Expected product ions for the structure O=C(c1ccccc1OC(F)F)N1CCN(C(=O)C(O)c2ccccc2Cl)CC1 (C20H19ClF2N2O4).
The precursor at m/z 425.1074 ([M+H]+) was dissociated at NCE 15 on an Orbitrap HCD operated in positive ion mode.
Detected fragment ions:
171.0261(9.6%); 209.0849(3.6%); 255.0955(6.3%)
379.1043(100.0%); 405.1037(2.9%); 407.0994(25.0%)
425.1101(11.4%)
